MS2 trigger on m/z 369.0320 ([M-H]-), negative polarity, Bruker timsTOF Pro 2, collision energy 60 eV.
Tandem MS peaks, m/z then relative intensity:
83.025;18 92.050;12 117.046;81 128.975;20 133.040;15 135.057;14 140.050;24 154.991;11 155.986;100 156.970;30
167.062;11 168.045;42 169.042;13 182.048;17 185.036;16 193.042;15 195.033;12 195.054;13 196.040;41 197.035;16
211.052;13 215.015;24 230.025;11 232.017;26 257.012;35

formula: C15H15ClN2O5S
groups: amide; methoxy; aniline nitrogen; sulfonamide; benzene ring; aryl chloride
name: 2-(4-chloro-2,5-dimethoxybenzenesulfonamido)benzamide
smiles: COc1cc(S(=O)(=O)Nc2ccccc2C(N)=O)c(OC)cc1Cl
